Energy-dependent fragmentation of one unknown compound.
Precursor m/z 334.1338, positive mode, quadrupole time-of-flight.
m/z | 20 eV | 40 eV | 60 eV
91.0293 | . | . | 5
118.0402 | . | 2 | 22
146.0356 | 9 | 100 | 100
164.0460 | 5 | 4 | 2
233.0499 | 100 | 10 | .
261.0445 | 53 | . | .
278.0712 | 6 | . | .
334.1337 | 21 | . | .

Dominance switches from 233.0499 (C10H9N4OS+) to 146.0356 (C7H4N3O+) across the collision energy range.
1. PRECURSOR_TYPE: [M+H]+
2. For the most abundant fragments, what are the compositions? 261.0445 C11H9N4O2S+; 233.0499 C10H9N4OS+; 146.0356 C7H4N3O+; 118.0402 C6H4N3+
3. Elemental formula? C15H19N5O2S
4. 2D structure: CC(C)(C)NC(=O)C1CSCN1C(=O)c1cn2cccnc2n1
5. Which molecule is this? N-tert-butyl-3-{imidazo[1,2-a]pyrimidine-2-carbonyl}-1,3-thiazolidine-4-carboxamide
